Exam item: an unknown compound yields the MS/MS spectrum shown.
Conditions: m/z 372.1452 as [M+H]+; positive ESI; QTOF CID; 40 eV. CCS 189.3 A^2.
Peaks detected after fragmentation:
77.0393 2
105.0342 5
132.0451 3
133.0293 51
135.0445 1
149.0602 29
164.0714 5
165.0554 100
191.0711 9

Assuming [M+H]+, subtracting the adduct gives 372.1452 - 1.0073 = 371.1379 Da for the neutral.
10 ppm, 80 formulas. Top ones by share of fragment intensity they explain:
C17H22FNO7 -0.3 ppm, 100%
C13H21N7O4S +0.9 ppm, 100%
C20H21NO6 +2.8 ppm, 100%
Tied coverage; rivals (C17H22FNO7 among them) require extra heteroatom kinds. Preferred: C20H21NO6, +2.8 ppm, RDBE 11.
Peak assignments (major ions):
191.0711 C11H11O3+, loss of C9H11NO3
165.0554 C9H9O3+, loss of C11H13NO3
164.0714 C9H10NO2+, loss of C11H12O4
149.0602 C9H9O2+, loss of C11H13NO4
133.0293 C8H5O2+, loss of C12H17NO4
Output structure COc1ccc(CNC(=O)CCc2ccc3c(c2)OCCO3)cc1C(=O)O, formula C20H21NO6.
